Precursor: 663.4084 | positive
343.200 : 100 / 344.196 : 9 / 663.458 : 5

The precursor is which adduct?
[2M+Na]+
Provide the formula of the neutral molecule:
C18H28N2O3
Elemental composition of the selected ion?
C36H56N4NaO6+
Write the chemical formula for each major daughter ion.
343.200 C18H28N2NaO3+
MS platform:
Bruker timsTOF Pro 2
Energy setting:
20 eV
CCS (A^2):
259.6
